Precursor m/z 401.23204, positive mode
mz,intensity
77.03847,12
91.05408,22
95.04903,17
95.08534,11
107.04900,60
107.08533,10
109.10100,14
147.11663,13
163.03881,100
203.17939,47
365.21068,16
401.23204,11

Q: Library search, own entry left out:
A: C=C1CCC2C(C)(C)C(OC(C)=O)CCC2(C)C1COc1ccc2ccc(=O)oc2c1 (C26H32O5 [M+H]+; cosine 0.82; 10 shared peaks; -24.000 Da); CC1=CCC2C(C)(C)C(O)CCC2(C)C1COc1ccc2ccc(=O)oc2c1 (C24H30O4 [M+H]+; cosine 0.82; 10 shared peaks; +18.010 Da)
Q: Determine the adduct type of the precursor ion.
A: [M+H]+
Q: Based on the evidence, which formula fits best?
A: C24H32O5
Q: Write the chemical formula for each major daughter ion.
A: 365.21068 C24H29O3+, 203.17939 C15H23+, 163.03881 C9H7O3+, 147.11663 C11H15+, 109.10100 C8H13+, 95.04903 C6H7O+, 91.05408 C7H7+, 77.03847 C6H5+
Q: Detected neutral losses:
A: H4O2 (two waters) to 365.21068
Q: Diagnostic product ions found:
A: 77.03847 = phenyl
Q: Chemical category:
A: Coumarins and derivatives
Q: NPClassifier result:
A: Shikimates and Phenylpropanoids > Coumarins > Simple coumarins
Q: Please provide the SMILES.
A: c1cc2ccc(=O)oc2cc1OCC1C(C)(O)CCC2C(C)(C)C(O)CCC12C
Q: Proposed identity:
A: 7-[(2,6-dihydroxy-2,5,5,8a-tetramethyl-3,4,4a,6,7,8-hexahydro-1H-naphthalen-1-yl)methoxy]chromen-2-one
Q: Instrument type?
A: Orbitrap ID-X, MSn scans merged into one pseudo-MS2
Q: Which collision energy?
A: stepped or merged NCE 20/30/40/60
